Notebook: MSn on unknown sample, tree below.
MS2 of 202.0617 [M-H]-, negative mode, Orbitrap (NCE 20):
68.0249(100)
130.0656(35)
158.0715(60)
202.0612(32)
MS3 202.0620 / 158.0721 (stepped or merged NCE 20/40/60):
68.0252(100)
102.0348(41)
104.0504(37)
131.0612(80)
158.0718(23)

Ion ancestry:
C10H8N3O2-, minus CO2 gives C9H8N3-
1. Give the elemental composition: C10H9N3O2
2. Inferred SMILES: O=C(O)c1cccc(Cn2ccnn2)c1
